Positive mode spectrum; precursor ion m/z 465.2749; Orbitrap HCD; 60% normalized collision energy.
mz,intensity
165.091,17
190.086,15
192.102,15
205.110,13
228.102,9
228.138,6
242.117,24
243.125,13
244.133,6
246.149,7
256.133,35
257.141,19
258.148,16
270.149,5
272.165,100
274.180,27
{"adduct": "[M+H]+", "neutral_mass": "464.2675", "precursor_ion": "C28H37N2O4+", "fragments": "274.180 C17H24NO2+; 272.165 C17H22NO2+; 256.133 C16H18NO2+", "formula": "C28H36N2O4", "rdbe": "12", "class": "Alkaloids and derivatives / Emetine alkaloids", "np_class": "Alkaloids; Tyrosine alkaloids; Isoquinoline alkaloids", "groups": "phenol, methoxy, tertiary amine, benzene ring, piperidine", "smiles": "CCC1CN2CCc3cc(OC)c(OC)cc3C2CC1CC1=NCCc2cc(O)c(OC)cc21", "name": "Psychotrine", "main_family": "Rubiaceae"}
